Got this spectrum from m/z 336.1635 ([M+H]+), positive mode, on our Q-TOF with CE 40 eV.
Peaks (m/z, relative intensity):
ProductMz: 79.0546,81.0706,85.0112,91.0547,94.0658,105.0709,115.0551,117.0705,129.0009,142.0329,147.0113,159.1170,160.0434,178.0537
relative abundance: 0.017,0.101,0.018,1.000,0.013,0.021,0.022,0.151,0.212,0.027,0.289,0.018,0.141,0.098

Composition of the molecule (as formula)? C18H25NO3S. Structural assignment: CN(C(=O)C1CCS(=O)(=O)C1)C1CCC(c2ccccc2)CC1.
